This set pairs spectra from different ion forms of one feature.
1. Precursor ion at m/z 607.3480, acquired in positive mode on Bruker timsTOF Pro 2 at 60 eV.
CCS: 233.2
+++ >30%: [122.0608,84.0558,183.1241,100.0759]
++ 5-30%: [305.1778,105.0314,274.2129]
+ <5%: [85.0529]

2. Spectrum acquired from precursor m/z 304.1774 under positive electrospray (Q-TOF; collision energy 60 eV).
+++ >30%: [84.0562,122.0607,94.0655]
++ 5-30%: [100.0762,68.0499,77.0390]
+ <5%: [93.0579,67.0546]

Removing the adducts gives 303.1704 from 607.3480 as [2M+H]+, 303.1701 from 304.1774 as [M+H]+.
Top-ranked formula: C15H21N5O2. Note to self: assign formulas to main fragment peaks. from the [2M+H]+ precursor, 183.1241 C8H15N4O+; 122.0608 C7H8NO+; 100.0759 C5H10NO+; 84.0558 C3H6N3+. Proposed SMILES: COC1CC(c2nncn2C)N(C(=O)c2[nH]c(C)cc2C)C1. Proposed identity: 3-[(2S,4R)-1-(3,5-dimethyl-1H-pyrrole-2-carbonyl)-4-methoxypyrrolidin-2-yl]-4-methyl-4H-1,2,4-triazole.
